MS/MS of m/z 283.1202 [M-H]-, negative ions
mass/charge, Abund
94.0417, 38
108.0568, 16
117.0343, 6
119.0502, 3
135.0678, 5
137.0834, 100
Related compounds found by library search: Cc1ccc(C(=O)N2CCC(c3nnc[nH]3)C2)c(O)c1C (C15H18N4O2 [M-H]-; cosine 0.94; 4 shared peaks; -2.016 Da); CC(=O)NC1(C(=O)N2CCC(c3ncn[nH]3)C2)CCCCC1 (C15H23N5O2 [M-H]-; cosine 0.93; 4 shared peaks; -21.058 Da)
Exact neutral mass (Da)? 284.1273
What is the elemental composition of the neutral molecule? C15H16N4O2
Which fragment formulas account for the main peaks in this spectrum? 137.0834 C6H9N4-, 135.0678 C6H7N4-, 117.0343 C8H5O-, 108.0568 C5H6N3-, 94.0417 C4H4N3-
Elucidated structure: O=C(C1Cc2ccccc2O1)N1CCC(c2nnc[nH]2)C1
MS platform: Bruker timsTOF Pro 2
CE: 40 eV
Collision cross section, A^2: 170.9
